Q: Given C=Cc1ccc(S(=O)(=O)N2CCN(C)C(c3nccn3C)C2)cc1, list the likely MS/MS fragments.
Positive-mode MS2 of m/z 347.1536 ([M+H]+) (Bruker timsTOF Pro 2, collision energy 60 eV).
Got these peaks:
81.0455: 4, 82.0535: 17, 83.0613: 56, 96.0692: 7, 97.0766: 100, 98.0840: 29, 103.0550: 3, 136.0887: 3
Ion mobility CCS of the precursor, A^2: 178.4
